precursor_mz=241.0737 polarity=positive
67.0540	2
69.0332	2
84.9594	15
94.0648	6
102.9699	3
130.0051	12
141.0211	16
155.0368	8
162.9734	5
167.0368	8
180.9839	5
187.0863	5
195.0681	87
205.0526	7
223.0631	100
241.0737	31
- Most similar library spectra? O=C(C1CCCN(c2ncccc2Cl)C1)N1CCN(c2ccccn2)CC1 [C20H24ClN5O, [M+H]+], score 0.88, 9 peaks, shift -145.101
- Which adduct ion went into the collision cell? [M+H]+
- What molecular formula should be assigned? C11H13ClN2O2
- Ion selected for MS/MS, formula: C11H14ClN2O2+
- What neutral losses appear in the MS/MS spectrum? H2O (water) to 223.0631; CH2O2 (formic acid (or H2O + CO)) to 195.0681
- Compound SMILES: O=C(O)C1CCCN(c2ncccc2Cl)C1
- Which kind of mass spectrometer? Orbitrap ID-X
- Collision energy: NCE 30
